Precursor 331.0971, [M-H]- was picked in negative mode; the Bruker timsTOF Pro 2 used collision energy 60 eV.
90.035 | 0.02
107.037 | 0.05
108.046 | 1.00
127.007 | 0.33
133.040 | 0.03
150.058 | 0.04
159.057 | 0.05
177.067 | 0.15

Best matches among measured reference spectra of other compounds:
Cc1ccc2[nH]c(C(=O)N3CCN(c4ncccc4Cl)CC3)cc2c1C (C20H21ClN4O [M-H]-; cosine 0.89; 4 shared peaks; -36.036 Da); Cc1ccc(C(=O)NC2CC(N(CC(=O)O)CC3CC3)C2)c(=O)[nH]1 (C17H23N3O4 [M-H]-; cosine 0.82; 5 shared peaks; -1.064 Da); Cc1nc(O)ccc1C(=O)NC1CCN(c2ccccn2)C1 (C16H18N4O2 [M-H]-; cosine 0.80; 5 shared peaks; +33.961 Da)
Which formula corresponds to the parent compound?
C16H17ClN4O2
For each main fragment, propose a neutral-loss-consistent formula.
177.067 C9H9N2O2-; 159.057 C9H7N2O-; 150.058 C8H8NO2-; 127.007 C5H4ClN2-; 108.046 C6H6NO-
Rings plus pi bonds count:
10
Which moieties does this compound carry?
amide, pyridine, piperazine, aryl chloride
Molecular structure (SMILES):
Cc1ccc(C(=O)N2CCN(c3ccc(Cl)cn3)CC2)c(=O)[nH]1
